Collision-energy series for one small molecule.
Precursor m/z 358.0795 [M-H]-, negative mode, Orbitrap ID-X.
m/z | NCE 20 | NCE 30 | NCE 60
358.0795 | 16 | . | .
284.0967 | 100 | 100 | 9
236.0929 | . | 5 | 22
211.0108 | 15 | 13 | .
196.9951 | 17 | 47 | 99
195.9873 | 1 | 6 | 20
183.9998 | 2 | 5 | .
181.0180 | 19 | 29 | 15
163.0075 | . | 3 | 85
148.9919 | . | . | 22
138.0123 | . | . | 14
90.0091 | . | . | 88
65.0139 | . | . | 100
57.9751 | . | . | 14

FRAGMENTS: 284.0967 C14H14N5S-, 211.0108 C7H7N4S2-, 196.9951 C6H5N4S2-, 163.0075 C6H3N4S-, 148.9919 C5HN4S-, 138.0123 C5H4N3S-, 57.9751 CNS-
FORMULA: C16H17N5OS2
SMILES: CSc1nc(N)nc(SCC(=O)Nc2c(C)cccc2C)c1C#N
